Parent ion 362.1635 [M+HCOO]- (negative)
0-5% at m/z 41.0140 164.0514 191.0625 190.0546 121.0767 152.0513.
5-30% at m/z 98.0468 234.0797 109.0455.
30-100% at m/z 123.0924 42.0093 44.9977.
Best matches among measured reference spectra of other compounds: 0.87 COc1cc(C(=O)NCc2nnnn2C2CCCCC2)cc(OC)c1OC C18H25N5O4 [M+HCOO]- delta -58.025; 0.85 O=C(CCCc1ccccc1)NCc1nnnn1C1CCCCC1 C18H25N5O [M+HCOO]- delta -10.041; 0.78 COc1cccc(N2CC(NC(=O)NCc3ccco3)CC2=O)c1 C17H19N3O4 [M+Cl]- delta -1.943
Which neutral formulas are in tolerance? C16H20FN5O (+0.3 ppm), C8H22ClF2N9 (-0.6 ppm), C15H27NO4S (-2.5 ppm); 12 CHNOPSFCl formulas within 5 ppm
What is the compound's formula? C16H20FN5O
Ion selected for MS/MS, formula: C17H21FN5O3-
Functional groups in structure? amide, benzene ring, aryl fluoride
Identify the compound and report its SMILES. O=C(Cc1ccc(F)cc1)NCc1nnnn1C1CCCCC1
Which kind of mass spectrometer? Orbitrap ID-X
Energy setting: NCE 60%
